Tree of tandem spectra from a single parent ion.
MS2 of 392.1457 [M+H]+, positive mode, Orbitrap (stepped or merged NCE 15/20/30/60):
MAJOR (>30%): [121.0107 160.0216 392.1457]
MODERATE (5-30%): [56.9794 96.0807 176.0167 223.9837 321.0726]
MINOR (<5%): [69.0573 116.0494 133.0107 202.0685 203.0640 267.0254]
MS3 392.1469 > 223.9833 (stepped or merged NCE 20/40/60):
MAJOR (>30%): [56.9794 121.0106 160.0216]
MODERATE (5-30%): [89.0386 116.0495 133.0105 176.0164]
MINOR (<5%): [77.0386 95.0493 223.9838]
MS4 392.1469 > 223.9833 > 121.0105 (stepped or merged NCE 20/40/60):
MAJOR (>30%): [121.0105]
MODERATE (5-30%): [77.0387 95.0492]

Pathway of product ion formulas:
C19H26N3O2S2+ -(C10H20N2)-> C9H6NO2S2+
{"formula": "C19H25N3O2S2", "smiles": "O=S(=O)(c1cnc(-c2ccccc2)s1)N1CCCC(N2CCCC2)CC1"}
